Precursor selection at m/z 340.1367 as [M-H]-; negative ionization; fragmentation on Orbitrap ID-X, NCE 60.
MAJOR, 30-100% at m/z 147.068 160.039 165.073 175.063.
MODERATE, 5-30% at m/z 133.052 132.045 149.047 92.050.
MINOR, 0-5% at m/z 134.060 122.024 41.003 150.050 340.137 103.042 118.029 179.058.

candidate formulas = C20H23NO2S (-2.9 ppm), C12H25ClFN5OS (-3.7 ppm), C10H18F3N7O3 (+4.8 ppm); 25 CHNOPSFCl formulas within 5 ppm
formula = C20H23NO2S
precursor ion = C20H22NO2S-
fragments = 165.073 C10H13S-, 160.039 C9H6NO2-, 147.068 C9H9NO-
smiles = CC(=O)Nc1ccc(C(=O)CSc2ccc(C(C)(C)C)cc2)cc1
